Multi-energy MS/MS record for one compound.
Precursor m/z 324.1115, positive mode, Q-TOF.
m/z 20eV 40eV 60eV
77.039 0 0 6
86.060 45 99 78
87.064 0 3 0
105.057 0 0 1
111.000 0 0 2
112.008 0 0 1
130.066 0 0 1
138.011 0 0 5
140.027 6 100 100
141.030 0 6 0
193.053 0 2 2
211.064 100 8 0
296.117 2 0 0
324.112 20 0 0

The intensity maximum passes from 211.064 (C10H12ClN2O+) at low energy to 140.027 (C7H7ClN+) at high energy.
{"adduct": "[M+H]+", "fragments": "211.064 C10H12ClN2O+; 140.027 C7H7ClN+; 86.060 C4H8NO+", "formula": "C15H18ClN3O3", "smiles": "O=C(NC1CCN(c2ccccc2Cl)C1=O)C1COCCN1"}
